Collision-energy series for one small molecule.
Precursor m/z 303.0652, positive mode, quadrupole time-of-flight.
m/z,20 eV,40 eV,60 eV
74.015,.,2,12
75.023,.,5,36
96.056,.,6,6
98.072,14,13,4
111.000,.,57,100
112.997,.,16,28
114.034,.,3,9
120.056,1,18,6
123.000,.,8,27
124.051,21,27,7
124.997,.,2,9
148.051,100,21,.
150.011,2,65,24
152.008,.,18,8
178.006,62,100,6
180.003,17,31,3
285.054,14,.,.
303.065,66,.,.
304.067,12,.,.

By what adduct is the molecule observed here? [M+H]+
List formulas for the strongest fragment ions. 285.054 C14H10ClN4O+; 178.006 C9H5ClNO+; 150.011 C8H5ClN+; 124.051 C5H6N3O+; 111.000 C6H4Cl+; 98.072 C4H8N3+; 75.023 C6H3+; 74.015 C6H2+
Write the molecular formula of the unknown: C14H11ClN4O2
Which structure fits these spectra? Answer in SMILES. Cn1ccc(NC(=O)c2cc(-c3cccc(Cl)c3)no2)n1
